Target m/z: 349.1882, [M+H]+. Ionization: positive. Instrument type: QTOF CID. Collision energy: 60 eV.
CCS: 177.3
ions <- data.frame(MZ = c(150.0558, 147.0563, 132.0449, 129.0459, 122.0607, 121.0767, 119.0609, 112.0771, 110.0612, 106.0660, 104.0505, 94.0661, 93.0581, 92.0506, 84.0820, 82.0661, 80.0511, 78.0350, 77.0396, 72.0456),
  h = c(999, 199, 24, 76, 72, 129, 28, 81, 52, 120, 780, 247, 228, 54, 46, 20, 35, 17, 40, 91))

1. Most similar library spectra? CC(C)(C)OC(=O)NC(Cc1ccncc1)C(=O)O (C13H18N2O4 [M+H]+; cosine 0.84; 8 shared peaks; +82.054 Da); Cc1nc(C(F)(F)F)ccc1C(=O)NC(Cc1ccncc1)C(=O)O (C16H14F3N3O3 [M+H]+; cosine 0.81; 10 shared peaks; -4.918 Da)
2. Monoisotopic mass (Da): 348.1798
3. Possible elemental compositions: C15H29FN4S2 (-2.4 ppm), C17H24N4O4 (+3.4 ppm), C14H28ClF3N2O2 (+5.1 ppm), C14H28N4O4S (-6.3 ppm), C19H28ClF3 (-6.4 ppm); 39 CHNOPSFCl formulas within 10 ppm
4. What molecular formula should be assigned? C17H24N4O4
5. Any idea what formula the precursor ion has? C17H25N4O4+
6. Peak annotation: 150.0558 C8H8NO2+; 104.0505 C7H6N+; 94.0661 C6H8N+
7. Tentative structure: CN(C)C(=O)N1CCC(C(=O)NC(Cc2ccncc2)C(=O)O)CC1
